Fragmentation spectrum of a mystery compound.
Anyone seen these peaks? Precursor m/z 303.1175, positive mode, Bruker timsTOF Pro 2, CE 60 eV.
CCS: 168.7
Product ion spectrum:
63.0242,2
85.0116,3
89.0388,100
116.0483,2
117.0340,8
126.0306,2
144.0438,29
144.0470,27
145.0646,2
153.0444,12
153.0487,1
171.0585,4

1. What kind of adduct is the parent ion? [M+H]+
2. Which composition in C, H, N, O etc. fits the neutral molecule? C16H18N2O2S
3. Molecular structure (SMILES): CCCC1SCCN1C(=O)c1cc2ccccc2c(=O)[nH]1
4. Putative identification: 3-(2-propyl-1,3-thiazolidine-3-carbonyl)-1,2-dihydroisoquinolin-1-one
